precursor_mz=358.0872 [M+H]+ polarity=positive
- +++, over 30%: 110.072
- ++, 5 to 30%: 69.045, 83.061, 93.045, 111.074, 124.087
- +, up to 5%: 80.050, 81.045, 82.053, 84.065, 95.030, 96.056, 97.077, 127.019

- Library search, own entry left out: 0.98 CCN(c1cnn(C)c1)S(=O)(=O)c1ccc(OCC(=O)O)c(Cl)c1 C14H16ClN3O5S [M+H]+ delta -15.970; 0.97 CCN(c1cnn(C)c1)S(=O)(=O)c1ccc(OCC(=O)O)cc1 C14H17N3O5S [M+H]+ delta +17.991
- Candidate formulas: C11H18Cl2F5N3 (+0.4 ppm), C14H16FN3O5S (+1.3 ppm), C14H16F5NO2S (-6.3 ppm), C13H17FN5O2PS (-7.1 ppm), C14H17ClFN5OS (-7.6 ppm); 114 CHNOPSFCl formulas within 10 ppm
- Predicted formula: C14H16FN3O5S
- Identify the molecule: 2-{4-[ethyl(1-methyl-1H-pyrazol-4-yl)sulfamoyl]-2-fluorophenoxy}acetic acid
- Connectivity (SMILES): CCN(c1cnn(C)c1)S(=O)(=O)c1ccc(OCC(=O)O)c(F)c1
- Instrument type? Bruker timsTOF Pro 2
- Which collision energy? 60 eV
- CCS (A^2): 178.0
